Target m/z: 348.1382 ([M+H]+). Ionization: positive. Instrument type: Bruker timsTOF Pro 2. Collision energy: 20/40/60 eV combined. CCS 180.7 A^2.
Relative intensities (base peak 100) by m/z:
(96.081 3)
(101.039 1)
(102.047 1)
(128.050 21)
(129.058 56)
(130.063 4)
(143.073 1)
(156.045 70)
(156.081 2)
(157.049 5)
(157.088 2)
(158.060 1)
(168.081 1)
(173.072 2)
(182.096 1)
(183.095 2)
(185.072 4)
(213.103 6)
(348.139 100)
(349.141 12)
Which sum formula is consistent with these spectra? C17H21N3O3S
Predicted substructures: amide, sulfonamide, benzene ring, pyridine, piperidine
Structure, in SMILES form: CS(=O)(=O)N1CCC(CNC(=O)c2ccc3ncccc3c2)CC1
